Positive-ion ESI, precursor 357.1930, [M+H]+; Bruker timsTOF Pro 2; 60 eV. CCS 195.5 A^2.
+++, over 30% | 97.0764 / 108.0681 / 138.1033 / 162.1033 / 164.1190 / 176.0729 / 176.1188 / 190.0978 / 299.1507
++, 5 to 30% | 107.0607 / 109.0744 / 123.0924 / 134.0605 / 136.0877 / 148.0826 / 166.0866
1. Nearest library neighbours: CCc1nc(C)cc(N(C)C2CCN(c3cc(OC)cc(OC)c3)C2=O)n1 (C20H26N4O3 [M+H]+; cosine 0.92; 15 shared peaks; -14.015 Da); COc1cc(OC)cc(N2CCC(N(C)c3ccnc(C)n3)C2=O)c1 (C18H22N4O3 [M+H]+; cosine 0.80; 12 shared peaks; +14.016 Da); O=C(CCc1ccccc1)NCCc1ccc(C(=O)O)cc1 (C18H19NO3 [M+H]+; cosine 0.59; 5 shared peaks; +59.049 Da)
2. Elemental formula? C19H24N4O3
3. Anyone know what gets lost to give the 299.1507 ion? C3H6O
4. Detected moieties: lactam, methoxy, benzene ring, pyrimidine
5. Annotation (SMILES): COc1cc(OC)cc(N2CCC(N(C)c3cc(C)nc(C)n3)C2=O)c1
